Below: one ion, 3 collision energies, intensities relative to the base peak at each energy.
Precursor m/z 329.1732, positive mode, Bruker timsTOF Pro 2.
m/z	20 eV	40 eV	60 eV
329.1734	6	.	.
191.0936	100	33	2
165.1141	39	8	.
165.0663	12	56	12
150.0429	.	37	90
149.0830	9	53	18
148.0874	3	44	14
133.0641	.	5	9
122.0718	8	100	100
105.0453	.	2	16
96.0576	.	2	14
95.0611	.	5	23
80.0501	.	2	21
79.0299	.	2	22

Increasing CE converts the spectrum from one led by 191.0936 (C9H11N4O+) to one led by 122.0718 (C6H8N3+).
1. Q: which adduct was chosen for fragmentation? [M+H]+
2. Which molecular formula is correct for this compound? C16H20N6O2
3. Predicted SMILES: COc1ncc(C)cc1NC(=O)N1CCN(c2ncccn2)CC1
